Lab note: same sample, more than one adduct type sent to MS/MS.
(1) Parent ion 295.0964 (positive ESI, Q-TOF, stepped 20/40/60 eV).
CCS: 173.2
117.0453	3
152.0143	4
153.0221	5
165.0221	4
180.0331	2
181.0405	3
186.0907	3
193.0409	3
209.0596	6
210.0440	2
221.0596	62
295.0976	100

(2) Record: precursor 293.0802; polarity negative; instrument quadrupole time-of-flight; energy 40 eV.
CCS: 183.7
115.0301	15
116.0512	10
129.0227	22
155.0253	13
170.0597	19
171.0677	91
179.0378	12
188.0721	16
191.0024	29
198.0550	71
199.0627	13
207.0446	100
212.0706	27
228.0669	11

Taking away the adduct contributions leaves 294.0891 from 295.0964 as [M+H]+, 294.0875 from 293.0802 as [M-H]-.
Formula	C13H15ClN4O2
Fragments	from the [M-H]- precursor, 207.0446 C9H8ClN4-, 199.0627 C10H7N4O-, 171.0677 C9H7N4-
Smiles	CCOCC(=O)Nc1ccc(-c2n[nH]c(C)n2)c(Cl)c1
Name	N-[3-chloro-4-(5-methyl-1H-1,2,4-triazol-3-yl)phenyl]-2-ethoxyacetamide
